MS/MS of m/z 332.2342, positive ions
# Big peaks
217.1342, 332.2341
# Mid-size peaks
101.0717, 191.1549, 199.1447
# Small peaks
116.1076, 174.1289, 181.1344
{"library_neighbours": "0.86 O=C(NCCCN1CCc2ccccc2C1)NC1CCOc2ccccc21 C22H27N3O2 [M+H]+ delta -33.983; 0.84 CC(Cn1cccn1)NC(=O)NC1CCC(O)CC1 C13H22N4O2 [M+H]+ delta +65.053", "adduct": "[M+H]+", "candidate_formulas": "C12H29N9S (+0.8 ppm), C17H34NO3P (-2.1 ppm), C18H34ClNO2 (-2.7 ppm), C19H29N3O2 (+2.9 ppm), C9H27F2N9O2 (+4.1 ppm); 13 CHNOPSFCl formulas within 10 ppm", "formula": "C19H29N3O2", "rdbe": "7", "smiles": "CC(CNC(=O)NC(C)C1(CO)CC1)N1CCc2ccccc2C1", "instrument": "Bruker timsTOF Pro 2", "collision_energy": "20 eV", "ccs": "185.2"}
